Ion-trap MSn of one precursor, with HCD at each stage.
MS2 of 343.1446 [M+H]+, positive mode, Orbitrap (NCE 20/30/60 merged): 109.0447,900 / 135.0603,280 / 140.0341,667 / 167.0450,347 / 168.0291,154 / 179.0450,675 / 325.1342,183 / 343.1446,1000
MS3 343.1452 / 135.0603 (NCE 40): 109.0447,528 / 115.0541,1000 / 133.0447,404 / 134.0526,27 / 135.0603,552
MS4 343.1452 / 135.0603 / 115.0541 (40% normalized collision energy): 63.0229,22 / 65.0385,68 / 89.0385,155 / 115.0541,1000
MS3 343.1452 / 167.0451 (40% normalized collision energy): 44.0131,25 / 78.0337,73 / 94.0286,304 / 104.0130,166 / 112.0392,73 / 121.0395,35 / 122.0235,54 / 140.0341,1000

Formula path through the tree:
C19H20FN2O3+, minus C10H12N2O3 gives C9H8F+, minus FH gives C9H7+
C19H20FN2O3+, minus C12H13F gives C7H7N2O3+
1. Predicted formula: C19H19FN2O3
2. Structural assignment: O=C(O)c1cccc(C(=O)N2CCCCC2Cc2ccc(F)cc2)n1
